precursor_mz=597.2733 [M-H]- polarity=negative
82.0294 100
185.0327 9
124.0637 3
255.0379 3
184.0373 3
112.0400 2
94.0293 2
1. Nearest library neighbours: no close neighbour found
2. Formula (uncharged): C31H39FN4O7
3. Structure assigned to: Rupintrivir
4. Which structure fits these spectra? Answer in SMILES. CCOC(=O)C=CC(CC1CCNC1=O)NC(=O)C(CC(=O)C(NC(=O)c1cc(C)on1)C(C)C)Cc1ccc(F)cc1
5. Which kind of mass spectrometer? Orbitrap ID-X
6. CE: NCE 60%
